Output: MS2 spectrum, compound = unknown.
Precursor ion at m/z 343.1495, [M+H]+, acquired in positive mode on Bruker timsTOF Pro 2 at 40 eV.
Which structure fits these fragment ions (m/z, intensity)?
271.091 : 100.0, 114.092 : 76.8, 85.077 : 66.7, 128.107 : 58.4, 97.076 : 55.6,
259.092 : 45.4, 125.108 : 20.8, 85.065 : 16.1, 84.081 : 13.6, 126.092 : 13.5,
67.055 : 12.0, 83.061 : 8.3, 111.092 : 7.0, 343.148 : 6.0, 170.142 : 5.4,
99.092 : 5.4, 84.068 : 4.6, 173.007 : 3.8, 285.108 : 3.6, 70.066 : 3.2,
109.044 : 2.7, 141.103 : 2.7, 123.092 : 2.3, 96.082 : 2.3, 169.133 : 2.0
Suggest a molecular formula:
C16H23FN2O3S
Output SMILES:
C1CN(S(=O)(=O)c2ccc(C)c(F)c2)CCN1C1CCOCC1
